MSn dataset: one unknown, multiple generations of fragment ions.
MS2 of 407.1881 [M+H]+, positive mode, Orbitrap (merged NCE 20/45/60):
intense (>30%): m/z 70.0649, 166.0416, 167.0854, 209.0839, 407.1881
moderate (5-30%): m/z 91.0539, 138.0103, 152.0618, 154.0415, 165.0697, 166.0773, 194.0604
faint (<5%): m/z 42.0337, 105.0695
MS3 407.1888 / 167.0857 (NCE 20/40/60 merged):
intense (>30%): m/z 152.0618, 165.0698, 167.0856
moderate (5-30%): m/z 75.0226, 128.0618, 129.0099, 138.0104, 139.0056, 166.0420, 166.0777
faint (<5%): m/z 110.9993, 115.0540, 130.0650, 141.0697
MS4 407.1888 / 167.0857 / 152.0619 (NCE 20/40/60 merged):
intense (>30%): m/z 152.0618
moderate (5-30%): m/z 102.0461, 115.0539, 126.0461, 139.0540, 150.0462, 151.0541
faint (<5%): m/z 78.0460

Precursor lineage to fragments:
C25H28ClN2O+, minus C12H17ClN2O gives C13H11+, minus CH3 gives C12H8+
1. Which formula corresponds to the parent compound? C25H27ClN2O
2. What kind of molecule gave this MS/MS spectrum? Benzene and substituted derivatives / Diphenylmethanes
3. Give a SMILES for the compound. OC(CN1CCN(c2cccc(Cl)c2)CC1)C(c1ccccc1)c1ccccc1
